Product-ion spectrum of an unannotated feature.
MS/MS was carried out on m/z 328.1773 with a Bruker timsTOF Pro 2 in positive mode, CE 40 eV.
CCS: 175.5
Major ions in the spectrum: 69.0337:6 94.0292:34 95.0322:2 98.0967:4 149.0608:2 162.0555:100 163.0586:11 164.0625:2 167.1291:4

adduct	[M+H]+
precursor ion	C17H22N5O2+
formula	C17H21N5O2
rdbe	10
smiles	Cc1oc(-c2ccco2)nc1CN1CCCC(Cn2cncn2)C1
